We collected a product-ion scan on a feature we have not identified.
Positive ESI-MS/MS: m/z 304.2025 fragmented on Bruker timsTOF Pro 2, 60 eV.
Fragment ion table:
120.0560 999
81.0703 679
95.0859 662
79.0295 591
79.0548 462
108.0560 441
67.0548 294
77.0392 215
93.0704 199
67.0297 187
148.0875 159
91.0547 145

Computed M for [M+H]+: 304.2025 - 1.0073 = 303.1952
At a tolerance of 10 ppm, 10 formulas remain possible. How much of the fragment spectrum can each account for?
C10H25N9S -0.5 ppm, 77%
C17H25N3O2 +1.8 ppm, 100%
C12H26ClN7 +4.6 ppm, 49%
C10H22FN9O +6.9 ppm, 77%
C15H24F3N3 +9.9 ppm, 77%
Best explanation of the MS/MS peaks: C17H25N3O2 (+1.8 ppm, RDBE 7).
The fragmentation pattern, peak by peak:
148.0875 C8H10N3+, loss of C9H16O2
120.0560 C6H6N3+, loss of C11H20O2
108.0560 C5H6N3+, loss of C12H20O2
95.0859 C7H11+, loss of C10H15N3O2
93.0704 C7H9+, loss of C10H17N3O2
81.0703 C6H9+, loss of C11H17N3O2
79.0548 C6H7+, loss of C11H19N3O2
77.0392 C6H5+, loss of C11H21N3O2
67.0548 C5H7+, loss of C12H19N3O2
Interpreted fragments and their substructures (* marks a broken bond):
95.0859 *CC(*)C1CCCC1
93.0704 *CC(*)C1CCCC1
81.0703 *C(*)C1CCCC1
79.0548 *C(*)C1CCCC1
Verdict: methyl 2-(2-cyclopentylpiperidin-1-yl)-6-methylpyrimidine-4-carboxylate, formula C17H25N3O2, SMILES COC(=O)c1cc(C)nc(N2CCCCC2C2CCCC2)n1.
Because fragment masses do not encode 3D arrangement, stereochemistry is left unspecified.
